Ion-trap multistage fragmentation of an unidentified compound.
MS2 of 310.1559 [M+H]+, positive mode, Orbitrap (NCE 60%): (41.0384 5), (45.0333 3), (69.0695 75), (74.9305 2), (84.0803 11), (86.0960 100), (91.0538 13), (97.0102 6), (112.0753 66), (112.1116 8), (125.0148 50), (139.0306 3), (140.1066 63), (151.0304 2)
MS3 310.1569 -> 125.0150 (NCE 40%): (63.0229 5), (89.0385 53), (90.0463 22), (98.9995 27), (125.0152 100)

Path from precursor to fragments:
C17H25ClNO2+ -(C10H19NO2)-> C7H6Cl+
Question: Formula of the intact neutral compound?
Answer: C17H24ClNO2
Question: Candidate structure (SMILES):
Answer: O=C(CCOCCCc1ccc(Cl)cc1)N1CCCCC1
